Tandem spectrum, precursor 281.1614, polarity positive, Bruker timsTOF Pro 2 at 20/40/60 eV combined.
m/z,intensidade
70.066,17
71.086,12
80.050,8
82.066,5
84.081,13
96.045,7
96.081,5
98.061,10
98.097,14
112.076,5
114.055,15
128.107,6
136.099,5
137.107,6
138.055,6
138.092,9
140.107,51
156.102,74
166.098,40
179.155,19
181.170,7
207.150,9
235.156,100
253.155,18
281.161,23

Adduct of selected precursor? [M+H]+. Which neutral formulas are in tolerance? C13H20N4O3 (+2.1 ppm), C11H25N2O4P (-3.8 ppm), C11H17FN8 (-6.8 ppm), C13H20F4N2 (-7.6 ppm); 12 CHNOPSFCl formulas within 10 ppm. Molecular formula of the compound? C13H20N4O3. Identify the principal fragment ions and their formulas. 235.156 C12H19N4O+; 166.098 C8H12N3O+; 114.055 C5H8NO2+; 98.061 C5H8NO+; 84.081 C5H10N+; 80.050 C5H6N+; 71.086 C5H11+; 70.066 C4H8N+. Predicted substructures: carboxylic acid; amide; pyrrolidine. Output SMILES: CC(C)CCn1cc(C(=O)N2CCCC2C(=O)O)nn1. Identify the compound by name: 1-[1-(3-methylbutyl)-1H-1,2,3-triazole-4-carbonyl]pyrrolidine-2-carboxylic acid.
